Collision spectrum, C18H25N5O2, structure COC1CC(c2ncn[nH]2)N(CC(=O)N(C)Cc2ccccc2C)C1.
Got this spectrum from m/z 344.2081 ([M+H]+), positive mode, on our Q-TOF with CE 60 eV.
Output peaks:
Peak m/z   Int.       assignment
--------------------------------
77.039     129        C6H5+
78.034     140        C5H4N+
79.055     135        C6H7+
80.050     118        C5H6N+
86.061     648        C4H8NO+
96.056     192        C4H6N3+
103.055    132        C8H7+
105.071    1000       C8H9+
120.056    650        C6H6N3+
122.072    309        C6H8N3+
149.083    149        C7H9N4+
181.109    341        C8H13N4O+
